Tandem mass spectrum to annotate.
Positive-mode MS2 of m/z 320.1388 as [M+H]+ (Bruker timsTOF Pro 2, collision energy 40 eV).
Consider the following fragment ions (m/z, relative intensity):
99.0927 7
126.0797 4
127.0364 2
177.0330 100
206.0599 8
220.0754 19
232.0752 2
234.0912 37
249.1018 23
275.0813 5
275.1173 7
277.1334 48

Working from [M+H]+: M = 320.1388 - 1.0073 = 319.1315 Da.
Accurate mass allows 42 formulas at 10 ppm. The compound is C14H17F4N3O (+2.3 ppm, 6 rings plus double bonds).
Product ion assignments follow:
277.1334 C13H17F4N2+, loss of isocyanic acid (CHNO)
275.1173 C13H15F4N2+, loss of formamide (or NH3 + CO) (CH3NO)
275.0813 C12H11F4N2O+, loss of C2H7N
249.1018 C11H13F4N2+, loss of C3H5NO
234.0912 C11H12F4N+, loss of C3H6N2O
220.0754 C10H10F4N+, loss of C4H8N2O
126.0797 C6H10N2O+, loss of C8H8F4N
99.0927 C5H11N2+, loss of C9H7F4NO
Parts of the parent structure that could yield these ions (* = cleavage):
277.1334 *N1CCCN(Cc2cc(F)cc(C(F)(F)F)c2)CC1
275.1173 *N1CCCN(Cc2cc(F)cc(C(F)(F)F)c2)CC1
126.0797 *C(=O)N1CCCN(*)CC1
99.0927 *N1CCCN(*)CC1
Top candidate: 4-{[3-fluoro-5-(trifluoromethyl)phenyl]methyl}-1,4-diazepane-1-carboxamide, C14H17F4N3O, SMILES NC(=O)N1CCCN(Cc2cc(F)cc(C(F)(F)F)c2)CC1
